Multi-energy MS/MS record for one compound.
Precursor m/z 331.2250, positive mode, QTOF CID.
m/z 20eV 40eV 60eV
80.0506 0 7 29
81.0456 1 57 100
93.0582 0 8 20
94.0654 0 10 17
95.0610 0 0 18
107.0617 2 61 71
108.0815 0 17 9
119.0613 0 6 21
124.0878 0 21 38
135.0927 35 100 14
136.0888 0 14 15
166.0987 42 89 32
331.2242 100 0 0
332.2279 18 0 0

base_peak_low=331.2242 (C17H27N6O+); base_peak_high=81.0456 (C4H5N2+)
Adduct	[M+H]+
Formula	C17H26N6O
Smiles	c1cc(CN(C)CC2OCCC2c2nc(C)n[nH]2)n(CC2CC2)n1
